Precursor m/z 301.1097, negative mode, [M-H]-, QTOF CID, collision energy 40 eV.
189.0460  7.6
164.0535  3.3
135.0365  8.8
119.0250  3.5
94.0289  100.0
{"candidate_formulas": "C15H15FN4O2 (-3.1 ppm), C7H17ClF2N8O (-4.0 ppm), C11H19N4O4P (+8.6 ppm), C14H20ClFN2O2 (-9.1 ppm); 41 CHNOPSFCl formulas within 10 ppm", "formula": "C15H15FN4O2", "precursor_ion": "C15H14FN4O2-", "fragments": "135.0365 C7H4FN2-; 119.0250 C6H3N2O-; 94.0289 C5H4NO-", "smiles": "O=C(c1cc(O)ccn1)N1CCN(c2ccc(F)cn2)CC1"}
